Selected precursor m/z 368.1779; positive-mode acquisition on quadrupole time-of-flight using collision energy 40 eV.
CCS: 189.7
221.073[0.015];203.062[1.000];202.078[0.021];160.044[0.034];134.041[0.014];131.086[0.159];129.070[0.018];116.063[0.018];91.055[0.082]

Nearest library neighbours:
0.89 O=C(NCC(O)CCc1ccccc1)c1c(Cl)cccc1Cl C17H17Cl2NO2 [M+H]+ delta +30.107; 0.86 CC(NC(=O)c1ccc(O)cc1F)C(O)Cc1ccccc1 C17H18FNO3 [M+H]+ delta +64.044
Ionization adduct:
[M+H]+
Formula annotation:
C21H22FN3O2
What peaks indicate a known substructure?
91.055 = benzyl/tropylium
In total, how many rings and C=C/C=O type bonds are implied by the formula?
12
Best-matching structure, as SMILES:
Cc1cc(C(=O)NC(CCO)Cc2ccccc2)nn1-c1ccc(F)cc1
